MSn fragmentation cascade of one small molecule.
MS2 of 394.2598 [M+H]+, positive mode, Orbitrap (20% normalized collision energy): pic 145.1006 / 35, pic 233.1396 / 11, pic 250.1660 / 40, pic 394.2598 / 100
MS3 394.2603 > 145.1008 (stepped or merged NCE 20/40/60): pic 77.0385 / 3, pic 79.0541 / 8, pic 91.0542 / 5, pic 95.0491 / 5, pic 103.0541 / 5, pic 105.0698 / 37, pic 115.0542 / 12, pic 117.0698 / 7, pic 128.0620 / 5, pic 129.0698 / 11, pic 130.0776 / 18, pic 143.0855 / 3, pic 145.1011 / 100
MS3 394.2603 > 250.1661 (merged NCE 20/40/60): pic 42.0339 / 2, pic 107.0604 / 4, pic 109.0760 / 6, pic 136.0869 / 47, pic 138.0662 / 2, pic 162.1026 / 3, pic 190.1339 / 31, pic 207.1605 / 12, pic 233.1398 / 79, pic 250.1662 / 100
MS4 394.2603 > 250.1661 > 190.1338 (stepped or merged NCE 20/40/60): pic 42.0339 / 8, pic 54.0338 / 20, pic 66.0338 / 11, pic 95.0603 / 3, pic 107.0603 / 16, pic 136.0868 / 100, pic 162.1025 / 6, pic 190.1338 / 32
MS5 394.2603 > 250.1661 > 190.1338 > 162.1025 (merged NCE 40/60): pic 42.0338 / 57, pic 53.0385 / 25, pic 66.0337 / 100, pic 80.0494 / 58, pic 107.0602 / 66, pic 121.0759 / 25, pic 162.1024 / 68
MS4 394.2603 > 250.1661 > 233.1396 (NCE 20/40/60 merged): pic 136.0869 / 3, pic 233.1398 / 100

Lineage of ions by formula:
C23H32N5O+ -(C12H19N5O)-> C11H13+
C23H32N5O+ -(C11H12)-> C12H20N5O+ -(CH4N2O)-> C11H16N3+ -(C2H4)-> C9H12N3+
C23H32N5O+ -(C11H12)-> C12H20N5O+ -(H3N)-> C12H17N4O+
1. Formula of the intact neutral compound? C23H31N5O
2. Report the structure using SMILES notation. Cc1ccc2c(c1)C(NC(=O)NC1CCN(c3cc(C)nc(C)n3)CC1)CCC2
